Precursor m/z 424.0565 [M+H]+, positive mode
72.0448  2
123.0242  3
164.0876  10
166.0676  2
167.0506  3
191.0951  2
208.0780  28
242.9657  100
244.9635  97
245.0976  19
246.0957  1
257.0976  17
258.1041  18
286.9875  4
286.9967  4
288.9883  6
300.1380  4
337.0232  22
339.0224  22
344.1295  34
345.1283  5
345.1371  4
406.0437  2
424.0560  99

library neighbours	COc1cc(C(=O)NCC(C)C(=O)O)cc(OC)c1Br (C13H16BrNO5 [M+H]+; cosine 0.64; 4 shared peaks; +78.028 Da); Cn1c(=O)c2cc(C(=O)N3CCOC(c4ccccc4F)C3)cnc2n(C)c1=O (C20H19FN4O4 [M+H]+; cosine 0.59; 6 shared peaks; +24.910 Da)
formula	C19H19BrFNO4
fragments	344.1295 C19H19FNO4+, 208.0780 C11H11FNO2+, 164.0876 C10H11FN+
rdbe	10
smiles	c1c(C(=O)N2CCOC(c3ccc(F)cc3)C2)cc(OC)c(Br)c1OC
instrument	Bruker timsTOF Pro 2
collision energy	20 eV
ccs	192.5
